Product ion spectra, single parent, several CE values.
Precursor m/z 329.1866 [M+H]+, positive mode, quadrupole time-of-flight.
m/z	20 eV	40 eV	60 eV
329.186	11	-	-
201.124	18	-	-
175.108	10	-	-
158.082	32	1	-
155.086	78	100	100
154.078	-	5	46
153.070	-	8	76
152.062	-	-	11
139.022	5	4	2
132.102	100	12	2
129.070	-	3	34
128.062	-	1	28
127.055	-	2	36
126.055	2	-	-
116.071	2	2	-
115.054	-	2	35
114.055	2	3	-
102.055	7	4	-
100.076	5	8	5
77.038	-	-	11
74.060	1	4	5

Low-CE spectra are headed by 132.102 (C6H14NO2+); high-CE spectra are headed by 155.086 (C12H11+).
formula: C19H24N2O3
smiles: O1CCN(C(=O)NC(C)c2cccc3ccccc23)CC1COC
